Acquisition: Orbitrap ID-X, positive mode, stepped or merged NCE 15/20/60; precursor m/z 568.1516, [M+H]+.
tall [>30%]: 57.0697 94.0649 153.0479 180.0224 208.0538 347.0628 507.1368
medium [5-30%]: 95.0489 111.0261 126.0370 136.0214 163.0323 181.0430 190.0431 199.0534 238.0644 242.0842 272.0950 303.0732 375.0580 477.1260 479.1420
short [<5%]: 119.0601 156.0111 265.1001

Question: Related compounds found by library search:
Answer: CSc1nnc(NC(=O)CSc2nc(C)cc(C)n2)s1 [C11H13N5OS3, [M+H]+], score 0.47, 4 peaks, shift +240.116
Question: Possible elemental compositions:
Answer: C23H29N5O8S2 (-2.5 ppm), C19H25F4N9O3S2 (-2.6 ppm), C22H37Cl2F2NO5S2 (-2.7 ppm), C18H34Cl2F3NO11 (-3.1 ppm), C21H29Cl2F6N5S (+3.2 ppm); 332 CHNOPSFCl formulas within 5 ppm
Question: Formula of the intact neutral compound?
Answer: C23H29N5O8S2
Question: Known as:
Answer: Cefcapene pivoxil
Question: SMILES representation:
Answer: CCC=C(C(=O)NC1C(=O)N2C(C(=O)OCOC(=O)C(C)(C)C)=C(COC(N)=O)CSC12)c1csc(N)n1
